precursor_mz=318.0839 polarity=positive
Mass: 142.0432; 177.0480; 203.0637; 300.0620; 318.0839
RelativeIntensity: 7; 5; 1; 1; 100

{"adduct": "[M+H]+", "candidate_formulas": "C14H15N5S2 (-0.8 ppm), C10H15ClF3N3O3 (+3.8 ppm), C8H12ClF4N7 (-4.0 ppm), C16H16ClN3S (+4.0 ppm), C11H22ClFNO2PS (-4.8 ppm); 29 CHNOPSFCl formulas within 5 ppm", "formula": "C14H15N5S2", "smiles": "Cc1nnc(N2CCN(c3nsc4ccccc34)CC2)s1", "instrument": "Orbitrap ID-X", "collision_energy": "NCE 20%"}
